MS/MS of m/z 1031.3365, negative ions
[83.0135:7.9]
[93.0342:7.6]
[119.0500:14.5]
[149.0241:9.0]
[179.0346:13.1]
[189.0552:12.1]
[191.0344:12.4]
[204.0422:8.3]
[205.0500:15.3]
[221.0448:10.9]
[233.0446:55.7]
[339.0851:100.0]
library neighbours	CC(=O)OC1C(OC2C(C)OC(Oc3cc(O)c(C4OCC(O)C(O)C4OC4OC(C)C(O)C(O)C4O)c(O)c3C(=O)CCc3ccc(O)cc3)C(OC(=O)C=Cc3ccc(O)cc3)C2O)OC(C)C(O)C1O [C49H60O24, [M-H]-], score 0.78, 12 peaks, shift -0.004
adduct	[M-H]-
formula	C49H60O24
groups	ester; ketone; phenol; alcohol; benzene ring
smiles	CC(=O)OC1C(C)OC(OC2C(C)OC(OC3C(C)OC(c4c(O)cc(OC5OC(CO)C(O)C5O)c(C(=O)CCc5ccc(O)cc5)c4O)C(O)C3O)C(O)C2OC(=O)C=Cc2ccc(O)cc2)C(O)C1O
instrument	Orbitrap ID-X
collision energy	stepped or merged NCE 20/30/60
